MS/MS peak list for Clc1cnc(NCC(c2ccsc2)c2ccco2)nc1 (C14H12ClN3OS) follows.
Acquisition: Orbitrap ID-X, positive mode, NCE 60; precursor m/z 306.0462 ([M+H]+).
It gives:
142.016/100
115.054/11
115.005/8
107.047/5
130.016/4
131.000/4
134.018/4
109.010/4
97.010/3
